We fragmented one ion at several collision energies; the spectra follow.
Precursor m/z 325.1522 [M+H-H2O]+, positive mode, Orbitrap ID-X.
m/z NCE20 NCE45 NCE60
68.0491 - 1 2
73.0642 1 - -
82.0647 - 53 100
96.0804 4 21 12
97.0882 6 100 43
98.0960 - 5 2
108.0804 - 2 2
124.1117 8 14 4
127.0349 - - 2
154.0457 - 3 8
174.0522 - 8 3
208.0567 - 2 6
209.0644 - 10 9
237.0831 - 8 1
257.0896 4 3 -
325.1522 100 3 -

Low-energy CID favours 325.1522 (C17H20F3N2O+), whereas high-energy CID favours 82.0647 (C5H8N+).
Q: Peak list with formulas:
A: 209.0644 C11H9F2NO+; 124.1117 C8H14N+; 97.0882 C6H11N+; 96.0804 C6H10N+; 82.0647 C5H8N+
Q: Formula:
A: C17H21F3N2O2
Q: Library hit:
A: 3-(3-hydroxy-3-methylpiperidin-1-yl)-1-[2-(trifluoromethyl)phenyl]pyrrolidin-2-one
Q: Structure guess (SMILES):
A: c1(N2CCC(N3CCCC(C)(O)C3)C2=O)ccccc1C(F)(F)F
